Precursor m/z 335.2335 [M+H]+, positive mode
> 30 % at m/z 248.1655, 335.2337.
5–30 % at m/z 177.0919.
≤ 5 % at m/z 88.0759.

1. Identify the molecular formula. C19H30N2O3
2. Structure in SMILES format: C(=O)(NCC(C)(C)N1CCOCC1)c1ccc(COC(C)C)cc1
3. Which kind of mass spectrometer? Bruker timsTOF Pro 2
4. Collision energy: 20 eV
5. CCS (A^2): 191.3
